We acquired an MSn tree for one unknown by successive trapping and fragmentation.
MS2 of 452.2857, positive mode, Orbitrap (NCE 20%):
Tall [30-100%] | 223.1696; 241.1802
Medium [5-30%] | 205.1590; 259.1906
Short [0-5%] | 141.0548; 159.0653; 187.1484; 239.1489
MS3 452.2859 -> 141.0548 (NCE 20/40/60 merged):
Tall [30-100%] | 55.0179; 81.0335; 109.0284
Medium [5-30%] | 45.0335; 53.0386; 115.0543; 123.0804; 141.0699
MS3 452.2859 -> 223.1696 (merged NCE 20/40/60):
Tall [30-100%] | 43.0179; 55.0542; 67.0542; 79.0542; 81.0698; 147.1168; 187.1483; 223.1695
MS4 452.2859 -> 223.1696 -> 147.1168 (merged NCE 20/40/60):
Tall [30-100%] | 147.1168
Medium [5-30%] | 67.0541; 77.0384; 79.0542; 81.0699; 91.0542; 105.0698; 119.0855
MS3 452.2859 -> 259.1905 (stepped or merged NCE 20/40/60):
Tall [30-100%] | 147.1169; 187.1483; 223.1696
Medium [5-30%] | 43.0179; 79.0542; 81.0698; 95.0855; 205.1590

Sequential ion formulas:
C21H42NO9+ -(C14H33NO6)-> C7H9O3+
C21H42NO9+ -(C7H19NO7)-> C14H23O2+ -(C3H8O2)-> C11H15+
C21H42NO9+ -(C7H15NO5)-> C14H27O4+
Question: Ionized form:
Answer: [M+NH4]+
Question: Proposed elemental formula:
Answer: C21H38O9
Question: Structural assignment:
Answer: COCC1OC(OC(CCCCCC(C)=O)CCCCCC(=O)O)C(O)C(O)C1O
